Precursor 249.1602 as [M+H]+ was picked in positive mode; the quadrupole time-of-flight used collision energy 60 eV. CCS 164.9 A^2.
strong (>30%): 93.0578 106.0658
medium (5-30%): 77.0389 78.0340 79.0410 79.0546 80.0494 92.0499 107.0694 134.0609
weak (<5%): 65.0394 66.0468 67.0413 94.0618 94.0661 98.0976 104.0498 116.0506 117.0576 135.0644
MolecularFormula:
C14H20N2O2
Proposed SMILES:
CC1CN(C(=O)CCc2cccnc2)CC(C)O1
